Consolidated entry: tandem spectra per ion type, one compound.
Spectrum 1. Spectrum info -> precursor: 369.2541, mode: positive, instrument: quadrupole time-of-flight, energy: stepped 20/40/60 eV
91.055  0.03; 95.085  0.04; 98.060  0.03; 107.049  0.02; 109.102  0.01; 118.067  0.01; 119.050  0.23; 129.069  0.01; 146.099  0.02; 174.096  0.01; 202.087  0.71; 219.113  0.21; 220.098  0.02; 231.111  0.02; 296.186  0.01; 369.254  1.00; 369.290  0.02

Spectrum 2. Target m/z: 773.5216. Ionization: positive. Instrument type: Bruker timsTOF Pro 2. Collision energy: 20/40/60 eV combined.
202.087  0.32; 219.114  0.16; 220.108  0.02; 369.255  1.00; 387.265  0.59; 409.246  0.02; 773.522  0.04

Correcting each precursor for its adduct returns 386.2574 from 369.2541 as [M+H-H2O]+; 386.2572 from 773.5216 as [2M+H]+.
Formula	C23H34N2O3
Fragments	from the [M+H-H2O]+ precursor, 219.113 C12H15N2O2+; 202.087 C12H12NO2+; 119.050 C8H7O+; 95.085 C7H11+
Smiles	CC(C)(C)C1CCC(O)(CNC(=O)c2cccc(CN3CCCC3=O)c2)CC1
